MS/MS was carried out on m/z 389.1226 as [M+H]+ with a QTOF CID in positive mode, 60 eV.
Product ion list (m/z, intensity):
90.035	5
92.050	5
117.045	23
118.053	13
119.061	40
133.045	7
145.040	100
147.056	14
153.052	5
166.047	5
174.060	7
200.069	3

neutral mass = 388.1147
formula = C19H15F3N4O2
groups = amide; lactam; benzene ring; pyridine; piperazine; trifluoromethyl
smiles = O=C1NCCN(C(=O)c2c[nH]c3ncccc23)C1c1ccc(C(F)(F)F)cc1
